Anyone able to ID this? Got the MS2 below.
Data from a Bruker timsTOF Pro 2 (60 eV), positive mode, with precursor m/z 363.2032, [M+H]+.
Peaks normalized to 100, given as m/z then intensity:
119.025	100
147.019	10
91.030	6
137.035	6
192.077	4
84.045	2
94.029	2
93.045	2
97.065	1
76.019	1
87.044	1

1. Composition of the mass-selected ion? C18H27N4O4+
2. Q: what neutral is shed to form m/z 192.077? C9H17NO2
3. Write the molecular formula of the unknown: C18H26N4O4
4. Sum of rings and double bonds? 8
5. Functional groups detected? amide; urea; pyridine; morpholine
6. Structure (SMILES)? CC1CN(C(=O)Nc2ccnc(C(=O)N(C)C)c2)CC2(CCOCC2)O1
